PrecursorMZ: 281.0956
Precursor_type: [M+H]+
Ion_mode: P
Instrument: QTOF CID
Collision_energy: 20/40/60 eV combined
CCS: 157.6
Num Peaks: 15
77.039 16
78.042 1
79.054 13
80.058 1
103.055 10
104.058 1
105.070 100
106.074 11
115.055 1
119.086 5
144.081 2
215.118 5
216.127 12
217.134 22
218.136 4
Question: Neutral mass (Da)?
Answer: 280.0882
Question: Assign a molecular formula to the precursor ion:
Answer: C13H17N2O3S+
Question: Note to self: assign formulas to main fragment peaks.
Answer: 105.070 C8H9+; 103.055 C8H7+; 79.054 C6H7+; 77.039 C6H5+
Question: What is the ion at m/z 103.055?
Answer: C8H7+
Question: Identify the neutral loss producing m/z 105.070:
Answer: C5H8N2O3S
Question: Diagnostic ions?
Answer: 77.039 = phenyl
Question: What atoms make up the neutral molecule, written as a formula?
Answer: C13H16N2O3S
Question: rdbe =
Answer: 7
Question: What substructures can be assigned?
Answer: benzene ring
Question: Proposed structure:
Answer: C(c1nnc(CC)o1)S(=O)(=O)Cc1cccc(C)c1
Question: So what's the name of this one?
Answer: 2-ethyl-5-{[(3-methylphenyl)methanesulfonyl]methyl}-1,3,4-oxadiazole
